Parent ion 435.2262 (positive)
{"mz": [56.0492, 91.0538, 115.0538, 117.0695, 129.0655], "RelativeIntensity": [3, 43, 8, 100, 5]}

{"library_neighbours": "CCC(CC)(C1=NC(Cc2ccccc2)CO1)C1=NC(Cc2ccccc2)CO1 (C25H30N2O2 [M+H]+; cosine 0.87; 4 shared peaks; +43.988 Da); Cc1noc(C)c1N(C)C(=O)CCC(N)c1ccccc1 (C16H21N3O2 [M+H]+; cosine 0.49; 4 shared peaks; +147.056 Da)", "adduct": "[M+H-H2O]+", "formula": "C26H32N2O5", "precursor_ion": "C26H31N2O4+", "fragments": "129.0655 C5H9N2O2+, 117.0695 C9H9+, 115.0538 C9H7+, 91.0538 C7H7+", "diagnostic_ions": "91.0538 = benzyl/tropylium", "class": "Organic acids and derivatives > Peptidomimetics > Peptoid-peptide hybrids", "groups": "carboxylic acid; ester; amide; secondary amine; benzene ring", "smiles": "CCOC(=O)C(CCc1ccccc1)NC(C)C(=O)N(CC(=O)O)C1Cc2ccccc2C1", "name": "Delapril", "instrument": "Orbitrap ID-X", "collision_energy": "60% (normalized)"}
